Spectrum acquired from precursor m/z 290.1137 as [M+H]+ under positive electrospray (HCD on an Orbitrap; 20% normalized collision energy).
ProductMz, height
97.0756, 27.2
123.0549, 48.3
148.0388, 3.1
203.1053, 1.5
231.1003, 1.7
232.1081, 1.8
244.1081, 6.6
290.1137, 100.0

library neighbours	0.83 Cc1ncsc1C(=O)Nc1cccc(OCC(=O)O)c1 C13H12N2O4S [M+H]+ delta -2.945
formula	C14H15N3O4
precursor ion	C14H16N3O4+
fragments	244.1081 C13H14N3O2+; 148.0388 C8H6NO2+; 123.0549 C6H7N2O+; 97.0756 C5H9N2+
smiles	Cc1cc(C(=O)Nc2cccc(OCC(=O)O)c2)n(C)n1
